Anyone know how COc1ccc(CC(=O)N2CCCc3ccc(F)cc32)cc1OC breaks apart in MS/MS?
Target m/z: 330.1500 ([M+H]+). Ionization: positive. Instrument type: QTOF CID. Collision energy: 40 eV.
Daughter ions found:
big peaks [above 30% of base peak]: m/z 151.076
mid-size peaks [5-30%]: m/z 124.057 [C7H7FN+]	107.050
small peaks [below 5%]: m/z 108.057 [C7H8O+]	136.053	135.045
Collision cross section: 180.3
